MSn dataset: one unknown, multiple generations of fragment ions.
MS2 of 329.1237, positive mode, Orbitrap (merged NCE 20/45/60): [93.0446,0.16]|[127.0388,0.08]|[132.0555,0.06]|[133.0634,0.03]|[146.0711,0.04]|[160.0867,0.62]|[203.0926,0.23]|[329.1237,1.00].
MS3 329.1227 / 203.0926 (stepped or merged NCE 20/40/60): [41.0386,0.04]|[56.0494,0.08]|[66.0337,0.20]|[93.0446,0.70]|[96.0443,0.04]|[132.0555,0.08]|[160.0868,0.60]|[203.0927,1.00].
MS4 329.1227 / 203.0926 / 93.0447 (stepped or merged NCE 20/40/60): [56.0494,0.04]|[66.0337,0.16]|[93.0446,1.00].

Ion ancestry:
C16H17N4O4+, minus C6H6O3 gives C10H11N4O+
Q: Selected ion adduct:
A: [M+H]+
Q: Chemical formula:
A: C16H16N4O4
Q: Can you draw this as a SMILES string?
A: COc1coc(C(=O)NCCCc2nnc3ccccn23)cc1=O
